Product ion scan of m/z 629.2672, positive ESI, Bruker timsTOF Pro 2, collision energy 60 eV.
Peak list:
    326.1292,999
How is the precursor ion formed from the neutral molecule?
[2M+Na]+
Which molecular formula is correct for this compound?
C16H18FN3O2
